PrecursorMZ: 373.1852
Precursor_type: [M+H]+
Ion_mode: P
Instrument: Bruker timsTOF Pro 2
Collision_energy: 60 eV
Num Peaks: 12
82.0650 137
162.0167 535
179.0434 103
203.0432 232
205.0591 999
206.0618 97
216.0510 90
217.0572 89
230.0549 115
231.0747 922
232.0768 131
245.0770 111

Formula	C17H23F3N4O2
Name	1-(piperidin-1-yl)-2-{4-[5-(trifluoromethoxy)pyridin-2-yl]piperazin-1-yl}ethan-1-one
Smiles	O=C(CN1CCN(c2ccc(OC(F)(F)F)cn2)CC1)N1CCCCC1
